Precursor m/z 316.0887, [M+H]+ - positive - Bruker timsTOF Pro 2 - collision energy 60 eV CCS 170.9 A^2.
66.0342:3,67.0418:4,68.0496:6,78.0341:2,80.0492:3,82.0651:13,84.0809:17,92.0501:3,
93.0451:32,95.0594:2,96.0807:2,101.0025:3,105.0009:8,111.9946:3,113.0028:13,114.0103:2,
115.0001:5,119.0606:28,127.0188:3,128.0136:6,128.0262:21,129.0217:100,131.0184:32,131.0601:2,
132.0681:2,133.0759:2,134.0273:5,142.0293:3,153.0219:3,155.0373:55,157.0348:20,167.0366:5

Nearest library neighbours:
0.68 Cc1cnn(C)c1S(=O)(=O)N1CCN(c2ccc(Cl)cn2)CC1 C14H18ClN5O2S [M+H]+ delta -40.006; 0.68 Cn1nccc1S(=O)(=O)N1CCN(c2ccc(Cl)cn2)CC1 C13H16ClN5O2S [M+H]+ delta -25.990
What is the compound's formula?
C13H18ClN3O2S
Identify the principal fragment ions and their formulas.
155.0373 C7H8ClN2+, 129.0217 C5H6ClN2+, 93.0451 C5H5N2+
Please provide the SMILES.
O=S(=O)(C1CC1)N1CCC(Nc2ccncc2Cl)CC1
